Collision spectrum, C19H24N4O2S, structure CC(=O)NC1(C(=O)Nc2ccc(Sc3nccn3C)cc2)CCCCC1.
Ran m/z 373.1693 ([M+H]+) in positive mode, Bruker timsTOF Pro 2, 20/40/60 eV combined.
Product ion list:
373.1700 88
206.0751 67
140.1076 21
113.0173 21
98.0968 100
93.0576 15
CCS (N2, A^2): 199.3
